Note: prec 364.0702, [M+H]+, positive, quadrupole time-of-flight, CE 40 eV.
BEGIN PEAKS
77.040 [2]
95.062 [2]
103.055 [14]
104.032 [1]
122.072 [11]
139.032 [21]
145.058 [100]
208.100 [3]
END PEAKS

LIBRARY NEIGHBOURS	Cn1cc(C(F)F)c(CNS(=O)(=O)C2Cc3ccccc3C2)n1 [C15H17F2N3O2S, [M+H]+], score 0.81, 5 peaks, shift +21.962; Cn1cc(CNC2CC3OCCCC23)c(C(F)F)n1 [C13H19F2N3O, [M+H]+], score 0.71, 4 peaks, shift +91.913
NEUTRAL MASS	363.0620
CANDIDATE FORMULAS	C9H20Cl2N5O4P (-0.2 ppm), C10H9F4N9S (-2.3 ppm), C14H16ClF2N3O2S (+2.6 ppm); 123 CHNOPSFCl formulas within 10 ppm
FORMULA	C14H16ClF2N3O2S
PRECURSOR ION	C14H17ClF2N3O2S+
FRAGMENTS	145.058 C6H7F2N2+
SMILES	Cn1cc(C(F)F)c(CNS(=O)(=O)CCc2cccc(Cl)c2)n1
NAME	2-(3-chlorophenyl)-N-{[4-(difluoromethyl)-1-methyl-1H-pyrazol-3-yl]methyl}ethane-1-sulfonamide
